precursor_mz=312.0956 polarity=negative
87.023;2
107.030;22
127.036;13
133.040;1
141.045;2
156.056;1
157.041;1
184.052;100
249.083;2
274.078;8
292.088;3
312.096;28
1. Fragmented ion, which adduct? [M-H]-
2. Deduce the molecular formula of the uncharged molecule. C17H13F2N3O
3. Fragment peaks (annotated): 274.078 C17H9FN3-; 184.052 C10H6N3O-; 127.036 C7H5F2-; 107.030 C7H4F-
4. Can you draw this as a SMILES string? Cc1cc(F)c(C(=O)Nc2ccccc2-c2ncc[nH]2)cc1F
5. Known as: 2,5-difluoro-N-[2-(1H-imidazol-2-yl)phenyl]-4-methylbenzamide
6. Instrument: Bruker timsTOF Pro 2
7. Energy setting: stepped 20/40/60 eV
8. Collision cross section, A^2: 169.6
